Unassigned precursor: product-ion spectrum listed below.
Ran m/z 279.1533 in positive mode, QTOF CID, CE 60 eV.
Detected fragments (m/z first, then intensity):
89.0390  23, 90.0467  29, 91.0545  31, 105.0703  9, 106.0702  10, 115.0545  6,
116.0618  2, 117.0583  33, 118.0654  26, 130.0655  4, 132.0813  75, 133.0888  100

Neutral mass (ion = [M+H]+): 279.1533 - 1.0073 = 278.1460 Da.
We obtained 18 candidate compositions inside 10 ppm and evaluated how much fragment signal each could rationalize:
C10H17F3N6 -2.4 ppm, 49%
C15H22N2OS +2.7 ppm, 88%
C8H19FN8S +8.2 ppm, 73%
Most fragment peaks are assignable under C15H22N2OS, so it is kept (+2.7 ppm, RDBE 6).
Proposed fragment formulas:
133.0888 C9H11N+, loss of C6H12NOS
132.0813 C9H10N+, loss of C6H13NOS
118.0654 C8H8N+, loss of C7H15NOS
117.0583 C8H7N+, loss of C7H16NOS
91.0545 C7H7+, loss of C8H16N2OS; benzyl/tropylium
90.0467 C7H6+, loss of C8H17N2OS
89.0390 C7H5+, loss of C8H18N2OS
Cleaved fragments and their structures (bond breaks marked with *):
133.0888 *Cc1cccc(NC(*)C)c1
132.0813 *Cc1cccc(NC(*)C)c1
118.0654 *c1cccc(NC(*)C)c1
117.0583 *c1cccc(NC(*)C)c1
Solution: 2-({3-[(methylsulfanyl)methyl]phenyl}amino)-1-(pyrrolidin-1-yl)propan-1-one (C15H22N2OS), SMILES CSCc1cccc(NC(C)C(=O)N2CCCC2)c1.
